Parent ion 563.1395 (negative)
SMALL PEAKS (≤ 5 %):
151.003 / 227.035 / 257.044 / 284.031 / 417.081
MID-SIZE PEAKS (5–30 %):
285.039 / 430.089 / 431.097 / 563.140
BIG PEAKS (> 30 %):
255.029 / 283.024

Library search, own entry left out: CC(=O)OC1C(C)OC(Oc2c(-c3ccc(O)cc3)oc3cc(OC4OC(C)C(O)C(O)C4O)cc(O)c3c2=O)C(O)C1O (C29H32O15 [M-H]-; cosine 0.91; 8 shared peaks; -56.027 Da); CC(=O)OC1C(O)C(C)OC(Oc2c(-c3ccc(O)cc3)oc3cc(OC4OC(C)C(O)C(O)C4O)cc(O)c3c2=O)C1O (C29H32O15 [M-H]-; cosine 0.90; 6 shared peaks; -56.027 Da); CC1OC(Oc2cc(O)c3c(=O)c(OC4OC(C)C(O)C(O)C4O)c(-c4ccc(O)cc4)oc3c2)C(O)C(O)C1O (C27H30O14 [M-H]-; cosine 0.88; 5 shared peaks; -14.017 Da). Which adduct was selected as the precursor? [M-H]-. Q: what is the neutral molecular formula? C26H28O14. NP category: Shikimates and Phenylpropanoids; Flavonoids. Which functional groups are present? phenol, alcohol, glycoside, benzene ring. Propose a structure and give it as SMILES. CC1OC(Oc2cc(O)c3c(=O)c(OC4OCC(O)C(O)C4O)c(-c4ccc(O)cc4)oc3c2)C(O)C(O)C1O. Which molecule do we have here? Kaenpferol 3-xyloside 7-rhamnoside. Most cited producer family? Fabaceae. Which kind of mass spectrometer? Orbitrap ID-X. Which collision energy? stepped or merged NCE 20/30/60.
